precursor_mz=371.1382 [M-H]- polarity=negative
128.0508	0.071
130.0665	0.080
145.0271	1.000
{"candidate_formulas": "C21H19F3N2O (+1.4 ppm), C14H30FN2O2PS2 (-4.2 ppm), C18H26ClFN2OS (+4.4 ppm), C9H22F2N10S2 (+4.4 ppm), C17H34Cl2S2 (-6.5 ppm); 96 CHNOPSFCl formulas within 10 ppm", "formula": "C21H19F3N2O", "groups": "amide; benzene ring; indole; trifluoromethyl", "smiles": "c1[nH]c2ccccc2c1CC(=O)NC1(c2cccc(C(F)(F)F)c2)CCC1", "instrument": "Bruker timsTOF Pro 2", "collision_energy": "60 eV", "ccs": "185.6"}
